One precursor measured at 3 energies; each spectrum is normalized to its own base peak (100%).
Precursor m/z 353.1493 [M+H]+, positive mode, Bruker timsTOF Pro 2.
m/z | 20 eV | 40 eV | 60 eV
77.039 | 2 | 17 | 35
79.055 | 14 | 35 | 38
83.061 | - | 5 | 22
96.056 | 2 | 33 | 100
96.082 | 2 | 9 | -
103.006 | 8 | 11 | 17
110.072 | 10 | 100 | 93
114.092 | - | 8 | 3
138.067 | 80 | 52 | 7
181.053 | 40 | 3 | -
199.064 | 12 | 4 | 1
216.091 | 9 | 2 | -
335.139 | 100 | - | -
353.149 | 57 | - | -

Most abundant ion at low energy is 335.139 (C15H20ClN6O+); at high energy it is 96.056 (C4H6N3+).
FRAGMENTS: 335.139 C15H20ClN6O+; 199.064 C9H12ClN2O+; 181.053 C9H10ClN2+; 138.067 C6H8N3O+; 110.072 C5H8N3+; 103.006 C3H4ClN2+; 96.056 C4H6N3+; 83.061 C4H7N2+
FORMULA: C15H21ClN6O2
SMILES: Cn1ncc(CCC(=O)NC2CC(Cn3cc(Cl)cn3)CC2O)n1
